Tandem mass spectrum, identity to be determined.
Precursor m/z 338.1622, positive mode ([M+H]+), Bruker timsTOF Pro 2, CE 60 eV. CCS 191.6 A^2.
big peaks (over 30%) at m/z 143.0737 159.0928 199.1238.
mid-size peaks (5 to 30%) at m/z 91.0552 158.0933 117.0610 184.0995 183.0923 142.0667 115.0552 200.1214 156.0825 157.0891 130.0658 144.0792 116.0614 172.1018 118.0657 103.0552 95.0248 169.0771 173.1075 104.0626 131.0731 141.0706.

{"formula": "C18H19N5O2", "smiles": "Cc1cc(C)n(-c2ccc(C(C)NC(=O)c3c[nH]c(=O)cn3)cc2)n1", "name": "N-{1-[4-(3,5-dimethyl-1H-pyrazol-1-yl)phenyl]ethyl}-5-oxo-4,5-dihydropyrazine-2-carboxamide"}
